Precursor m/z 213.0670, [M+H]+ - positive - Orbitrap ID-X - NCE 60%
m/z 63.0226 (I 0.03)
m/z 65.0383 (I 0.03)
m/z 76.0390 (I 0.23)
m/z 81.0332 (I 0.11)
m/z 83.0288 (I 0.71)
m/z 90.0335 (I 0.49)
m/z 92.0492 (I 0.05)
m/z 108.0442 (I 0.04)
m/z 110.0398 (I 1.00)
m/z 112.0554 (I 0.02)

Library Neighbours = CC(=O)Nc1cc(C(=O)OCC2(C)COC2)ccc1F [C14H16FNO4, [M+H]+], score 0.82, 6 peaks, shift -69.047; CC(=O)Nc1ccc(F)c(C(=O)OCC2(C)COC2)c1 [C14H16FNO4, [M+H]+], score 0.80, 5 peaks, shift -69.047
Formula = C9H9FN2O3
Fragments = 110.0398 C6H5FN+, 92.0492 C6H6N+, 90.0335 C6H4N+, 76.0390 C2H6NO2+
Rdbe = 6
Smiles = O=C(O)CNC(=O)Nc1ccccc1F
